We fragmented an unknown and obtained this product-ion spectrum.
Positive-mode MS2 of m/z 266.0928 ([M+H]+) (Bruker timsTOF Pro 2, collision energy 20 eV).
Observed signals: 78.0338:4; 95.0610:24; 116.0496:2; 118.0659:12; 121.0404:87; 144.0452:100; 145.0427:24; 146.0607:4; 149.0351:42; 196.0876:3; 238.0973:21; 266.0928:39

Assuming [M+H]+, subtracting the adduct gives 266.0928 - 1.0073 = 265.0855 Da for the neutral.
10 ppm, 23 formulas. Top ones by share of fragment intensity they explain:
C15H11N3O2 +1.5 ppm, 93%
C12H12FN3O3 -2.8 ppm, 93%
C8H8FN9O +7.3 ppm, 93%
C7H16ClN7S -8.0 ppm, 88%
Rather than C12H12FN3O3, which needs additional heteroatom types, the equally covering C15H11N3O2 is selected (+1.5 ppm, RDBE 12).
Candidate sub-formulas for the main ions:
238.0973 C14H12N3O+, loss of carbon monoxide (CO)
146.0607 C9H8NO+, loss of C6H4N2O
144.0452 C9H6NO+, loss of C6H6N2O
121.0404 C6H5N2O+, loss of C9H7NO
118.0659 C8H8N+, loss of C7H4N2O2
95.0610 C5H7N2+, loss of C10H5NO2
78.0338 C5H4N+, loss of C10H8N2O2
Proposed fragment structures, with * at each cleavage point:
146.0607 *c1cc(-c2ccccc2)no1
144.0452 *c1cc(-c2ccccc2)no1
121.0404 *C(=O)Nc1ccccn1
95.0610 *Nc1ccccn1
Hence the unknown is O=C(Nc1ccccn1)c1cc(-c2ccccc2)no1, corresponding to C15H11N3O2.
